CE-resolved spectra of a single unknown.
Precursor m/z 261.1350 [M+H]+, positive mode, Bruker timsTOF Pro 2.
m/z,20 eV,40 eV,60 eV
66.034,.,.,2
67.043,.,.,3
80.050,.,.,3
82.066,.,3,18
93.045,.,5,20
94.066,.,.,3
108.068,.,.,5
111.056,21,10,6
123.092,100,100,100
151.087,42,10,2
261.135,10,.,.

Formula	C13H16N4O2
Smiles	Cc1nn(C)c(C)c1CC(=O)Nc1cccnc1O
